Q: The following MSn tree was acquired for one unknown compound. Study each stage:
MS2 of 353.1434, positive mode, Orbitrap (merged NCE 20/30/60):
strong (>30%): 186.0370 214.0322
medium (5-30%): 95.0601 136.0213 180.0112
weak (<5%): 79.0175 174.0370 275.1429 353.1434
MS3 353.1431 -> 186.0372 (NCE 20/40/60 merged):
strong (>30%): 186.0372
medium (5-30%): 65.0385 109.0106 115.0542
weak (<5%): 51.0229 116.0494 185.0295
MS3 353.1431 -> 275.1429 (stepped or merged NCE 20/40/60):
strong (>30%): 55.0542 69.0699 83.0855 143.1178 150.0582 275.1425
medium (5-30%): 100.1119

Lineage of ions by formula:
C19H21N4OS+ -(C8H13N3O)-> C11H8NS+
Q: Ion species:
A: [M+H]+
Q: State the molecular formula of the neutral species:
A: C19H20N4OS
Q: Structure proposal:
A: Cc1[nH]ncc1CCCNCc1ccc(-c2nc3ccccc3s2)o1
